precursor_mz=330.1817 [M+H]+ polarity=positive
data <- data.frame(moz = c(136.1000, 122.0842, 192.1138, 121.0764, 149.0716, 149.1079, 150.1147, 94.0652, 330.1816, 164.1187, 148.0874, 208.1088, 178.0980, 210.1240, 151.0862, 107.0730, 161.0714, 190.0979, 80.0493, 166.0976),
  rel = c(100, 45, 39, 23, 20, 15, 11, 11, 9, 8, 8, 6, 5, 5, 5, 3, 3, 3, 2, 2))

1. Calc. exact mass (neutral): 329.1739
2. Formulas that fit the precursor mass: C18H23N3O3 (+1.5 ppm), C17H28ClNO3 (-4.1 ppm), C13H21F2N7O (-9.5 ppm); 35 CHNOPSFCl formulas within 10 ppm
3. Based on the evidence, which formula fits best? C18H23N3O3
4. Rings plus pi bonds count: 9
5. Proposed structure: CCc1ccc(C2COCCN2C(=O)c2ccnc(N(C)C)c2)o1
6. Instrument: Bruker timsTOF Pro 2
7. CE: 40 eV
8. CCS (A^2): 181.5
